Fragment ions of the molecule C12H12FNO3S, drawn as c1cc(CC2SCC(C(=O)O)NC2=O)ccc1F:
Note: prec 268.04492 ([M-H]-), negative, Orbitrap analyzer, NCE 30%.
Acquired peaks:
above 30% of base peak at m/z 190.06650.
5-30% at m/z 115.00917, 224.05426.
below 5% at m/z 41.99809, 121.04533, 135.06093, 163.05569.
